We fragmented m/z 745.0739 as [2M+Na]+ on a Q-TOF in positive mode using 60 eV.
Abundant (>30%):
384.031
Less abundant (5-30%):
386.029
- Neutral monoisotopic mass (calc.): 361.0418
- Which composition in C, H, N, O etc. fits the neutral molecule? C15H14F3NO2S2
